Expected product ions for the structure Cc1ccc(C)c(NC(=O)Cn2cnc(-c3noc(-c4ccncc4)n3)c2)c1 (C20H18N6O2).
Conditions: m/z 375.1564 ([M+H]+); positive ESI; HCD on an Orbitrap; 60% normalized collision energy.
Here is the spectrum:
mz: 107.0855 113.0345 119.0855 121.0396 134.0964 147.0679 162.0915 226.0726
abundance: 9 10 5 100 49 12 6 7
ann: [C8H11+] - - - [C9H12N+] [C9H9NO+] [C10H12NO+] [C11H8N5O+]
